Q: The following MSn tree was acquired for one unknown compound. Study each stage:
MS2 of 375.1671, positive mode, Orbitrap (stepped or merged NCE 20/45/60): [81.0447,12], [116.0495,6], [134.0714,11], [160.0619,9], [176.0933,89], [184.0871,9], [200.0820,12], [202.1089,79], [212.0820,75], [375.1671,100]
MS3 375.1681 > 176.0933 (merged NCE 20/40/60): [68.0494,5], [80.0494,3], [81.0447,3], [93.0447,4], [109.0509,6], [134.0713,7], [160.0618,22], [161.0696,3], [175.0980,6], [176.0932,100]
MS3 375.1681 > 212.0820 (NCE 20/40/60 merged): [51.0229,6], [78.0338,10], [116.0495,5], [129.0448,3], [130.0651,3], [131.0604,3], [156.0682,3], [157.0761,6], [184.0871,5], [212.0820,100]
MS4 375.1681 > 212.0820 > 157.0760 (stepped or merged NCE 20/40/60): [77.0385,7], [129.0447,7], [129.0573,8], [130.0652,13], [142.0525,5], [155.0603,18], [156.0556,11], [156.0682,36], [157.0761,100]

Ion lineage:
C19H19N8O+ -(C11H9N3O)-> C8H10N5+
C19H19N8O+ -(C7H9N5)-> C12H10N3O+ -(C2HNO)-> C10H9N2+
{"adduct": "[M+H]+", "formula": "C19H18N8O", "smiles": "Cc1nc2ncnn2c(N2CC(n3nc(-c4ccncc4)ccc3=O)C2)c1C"}
